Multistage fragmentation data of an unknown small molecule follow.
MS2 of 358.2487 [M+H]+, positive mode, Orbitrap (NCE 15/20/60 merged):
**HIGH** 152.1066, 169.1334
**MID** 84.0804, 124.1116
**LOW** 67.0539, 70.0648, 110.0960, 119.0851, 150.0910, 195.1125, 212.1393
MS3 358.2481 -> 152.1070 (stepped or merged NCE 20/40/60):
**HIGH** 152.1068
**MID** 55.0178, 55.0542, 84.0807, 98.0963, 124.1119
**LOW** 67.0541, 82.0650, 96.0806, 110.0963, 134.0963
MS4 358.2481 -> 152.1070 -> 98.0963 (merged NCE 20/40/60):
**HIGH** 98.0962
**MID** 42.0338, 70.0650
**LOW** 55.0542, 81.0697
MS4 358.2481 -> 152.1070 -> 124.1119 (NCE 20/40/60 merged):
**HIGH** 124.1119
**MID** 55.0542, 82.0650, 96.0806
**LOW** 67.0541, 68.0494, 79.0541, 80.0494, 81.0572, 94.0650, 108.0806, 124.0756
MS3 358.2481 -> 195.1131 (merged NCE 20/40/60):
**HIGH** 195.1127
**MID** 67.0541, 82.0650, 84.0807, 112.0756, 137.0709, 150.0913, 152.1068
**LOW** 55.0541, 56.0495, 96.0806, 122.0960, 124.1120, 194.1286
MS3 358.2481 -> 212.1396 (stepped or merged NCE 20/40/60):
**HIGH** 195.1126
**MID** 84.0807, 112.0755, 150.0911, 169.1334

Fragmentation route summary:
C21H32N3O2+ -(C12H18N2O)-> C9H14NO+ -(C3H2O)-> C6H12N+
C21H32N3O2+ -(C12H18N2O)-> C9H14NO+ -(CO)-> C8H14N+
C21H32N3O2+ -(C11H17N)-> C10H15N2O2+
C21H32N3O2+ -(C11H14)-> C10H18N3O2+
1. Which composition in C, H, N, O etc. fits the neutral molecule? C21H31N3O2
2. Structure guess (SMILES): Cc1cc(C)cc(CC(C)NC(=O)N2CCCCC2C2CNC(=O)C2)c1
